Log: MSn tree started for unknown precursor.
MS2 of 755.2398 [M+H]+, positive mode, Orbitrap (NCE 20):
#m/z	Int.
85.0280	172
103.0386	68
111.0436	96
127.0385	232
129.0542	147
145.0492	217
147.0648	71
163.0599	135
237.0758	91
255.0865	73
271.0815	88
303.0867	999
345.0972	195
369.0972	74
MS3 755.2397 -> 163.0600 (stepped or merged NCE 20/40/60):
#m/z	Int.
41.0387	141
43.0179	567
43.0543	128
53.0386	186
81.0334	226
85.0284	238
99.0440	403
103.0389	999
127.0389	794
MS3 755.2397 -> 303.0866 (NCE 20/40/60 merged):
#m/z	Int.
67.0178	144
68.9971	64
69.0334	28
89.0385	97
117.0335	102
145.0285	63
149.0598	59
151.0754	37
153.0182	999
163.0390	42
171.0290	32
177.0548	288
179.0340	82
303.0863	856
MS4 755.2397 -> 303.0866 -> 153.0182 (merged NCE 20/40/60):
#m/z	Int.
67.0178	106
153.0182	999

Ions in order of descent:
C34H43O19+ -(C28H32O14)-> C6H11O5+
C34H43O19+ -(C18H28O13)-> C16H15O6+ -(C9H10O2)-> C7H5O4+
1. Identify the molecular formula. C34H42O19
2. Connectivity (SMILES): C1(C)OC(OC2C(Oc3cc(O)c4c(c3)OC(c3ccc(O)c(OC)c3)CC4=O)OC(COC(=O)CC(C)(O)CC(=O)O)C(O)C2O)C(O)C(O)C1O
